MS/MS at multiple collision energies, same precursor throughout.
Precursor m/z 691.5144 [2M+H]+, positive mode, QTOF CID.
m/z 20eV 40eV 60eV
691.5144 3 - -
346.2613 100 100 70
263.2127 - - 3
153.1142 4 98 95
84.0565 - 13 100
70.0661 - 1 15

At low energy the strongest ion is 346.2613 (C19H32N5O+), but at high energy 84.0565 (C3H6N3+) outgrows it.
- Which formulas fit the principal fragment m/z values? 346.2613 C19H32N5O+, 153.1142 C7H13N4+, 84.0565 C3H6N3+, 70.0661 C4H8N+
- Neutral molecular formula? C19H31N5O
- Known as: 2-(4-methyl-4H-1,2,4-triazol-3-yl)-N-{spiro[5.5]undecan-3-yl}pyrrolidine-1-carboxamide
- Annotation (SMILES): Cn1cnnc1C1CCCN1C(=O)NC1CCC2(CCCCC2)CC1
